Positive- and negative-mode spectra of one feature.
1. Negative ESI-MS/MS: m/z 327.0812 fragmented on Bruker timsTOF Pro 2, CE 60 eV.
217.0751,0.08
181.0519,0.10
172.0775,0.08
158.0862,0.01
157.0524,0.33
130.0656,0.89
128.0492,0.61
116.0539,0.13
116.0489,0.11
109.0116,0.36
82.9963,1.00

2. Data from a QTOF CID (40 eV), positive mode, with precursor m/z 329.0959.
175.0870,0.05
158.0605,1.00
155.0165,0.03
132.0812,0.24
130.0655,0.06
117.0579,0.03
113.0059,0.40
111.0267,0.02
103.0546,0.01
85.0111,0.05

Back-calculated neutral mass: 328.0885 from 327.0812 as [M-H]-, 328.0886 from 329.0959 as [M+H]+.
1. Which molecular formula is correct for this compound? C17H16N2O3S
2. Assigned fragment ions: from the [M-H]- precursor, 157.0524 C10H7NO-, 130.0656 C9H8N-, 128.0492 C9H6N-, 109.0116 C6H5S-, 82.9963 C4H3S-
3. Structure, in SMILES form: Cn1cc(C(=O)NC(CC(=O)O)c2cccs2)c2ccccc21
